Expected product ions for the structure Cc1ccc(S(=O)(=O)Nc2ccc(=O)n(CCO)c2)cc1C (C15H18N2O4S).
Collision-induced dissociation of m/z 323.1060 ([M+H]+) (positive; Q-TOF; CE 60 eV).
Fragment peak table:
```text
81.021  28%
81.045  14% [C4H5N2+]
82.029  19%
82.053  22% [C4H6N2+]
83.037  100%
93.045  19% [C5H5N2+]
95.037  13% [C5H5NO+]
95.061  26% [C5H7N2+]
96.044  13% [C5H6NO+]
107.061  17% [C6H7N2+]
109.053  20% [C6H7NO+]
110.024  11%
110.048  80% [C5H6N2O+]
121.040  43% [C6H5N2O+]
123.056  15% [C6H7N2O+]
136.064  60% [C7H8N2O+]
```
Ion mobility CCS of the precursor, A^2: 179.1
